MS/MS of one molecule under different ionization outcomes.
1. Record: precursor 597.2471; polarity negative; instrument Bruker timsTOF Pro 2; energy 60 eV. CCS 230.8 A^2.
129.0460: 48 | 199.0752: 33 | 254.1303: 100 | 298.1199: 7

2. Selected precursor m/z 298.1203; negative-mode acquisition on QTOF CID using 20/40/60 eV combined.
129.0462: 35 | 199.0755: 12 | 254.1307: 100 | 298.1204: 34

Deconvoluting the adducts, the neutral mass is 299.1272 from 597.2471 as [2M-H]-; 299.1276 from 298.1203 as [M-H]-.
1. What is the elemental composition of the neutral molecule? C16H17N3O3
2. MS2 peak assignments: from the [M-H]- precursor, 254.1307 C15H16N3O-, 129.0462 C8H5N2-
3. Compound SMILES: CC1CCC(C(=O)O)CN1C(=O)c1ccc2nccnc2c1
4. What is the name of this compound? 6-methyl-1-(quinoxaline-6-carbonyl)piperidine-3-carboxylic acid
